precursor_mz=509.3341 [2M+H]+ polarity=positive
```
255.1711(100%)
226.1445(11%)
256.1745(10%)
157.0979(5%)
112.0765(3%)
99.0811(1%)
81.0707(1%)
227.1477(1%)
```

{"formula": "C13H22N2O3", "precursor_ion": "C26H45N4O6+", "groups": "amide, lactam", "smiles": "CC1(C(=O)NC2CCCOCC2)CCC(=O)NC1", "instrument": "Bruker timsTOF Pro 2", "collision_energy": "40 eV", "ccs": "225.4"}
